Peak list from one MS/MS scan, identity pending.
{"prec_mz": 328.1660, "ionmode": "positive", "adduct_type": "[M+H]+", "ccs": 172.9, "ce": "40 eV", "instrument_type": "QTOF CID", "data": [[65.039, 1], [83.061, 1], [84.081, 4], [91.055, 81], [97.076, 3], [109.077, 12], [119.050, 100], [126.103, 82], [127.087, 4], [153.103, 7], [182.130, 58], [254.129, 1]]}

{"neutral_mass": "327.1583", "precursor_ion": "C18H22N3O3+", "fragments": "182.130 C9H16N3O+, 126.103 C6H12N3+, 119.050 C8H7O+, 109.077 C6H9N2+, 91.055 C7H7+", "diagnostic_ions": "91.055 = benzyl/tropylium, 84.081 = tetrahydropyridinium (piperidine type)", "formula": "C18H21N3O3", "rdbe": "10", "groups": "amide, benzene ring, piperidine", "smiles": "CCc1nc(C2CCCN(C(=O)C3COc4ccccc43)C2)no1", "name": "1-(2,3-dihydro-1-benzofuran-3-carbonyl)-3-(5-ethyl-1,2,4-oxadiazol-3-yl)piperidine"}
